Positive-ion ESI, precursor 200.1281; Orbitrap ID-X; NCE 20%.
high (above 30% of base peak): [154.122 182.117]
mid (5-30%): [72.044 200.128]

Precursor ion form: [M+H]+. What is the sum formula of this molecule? C10H17NO3. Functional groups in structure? carboxylic acid; amide. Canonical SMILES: CN(C)C(=O)C1CCC(C(=O)O)CC1.
